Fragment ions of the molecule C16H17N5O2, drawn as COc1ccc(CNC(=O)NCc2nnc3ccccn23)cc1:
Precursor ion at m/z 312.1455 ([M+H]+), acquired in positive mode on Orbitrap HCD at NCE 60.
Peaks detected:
dominant [> 30 %] at m/z 121.065 [C8H9O+] 132.055 [C7H6N3+] 175.062 [C8H7N4O+].
intermediate [5–30 %] at m/z 93.044 96.044 120.055 [C6H6N3+].
minor [≤ 5 %] at m/z 91.054 [C7H7+] 133.063 [C7H7N3+].
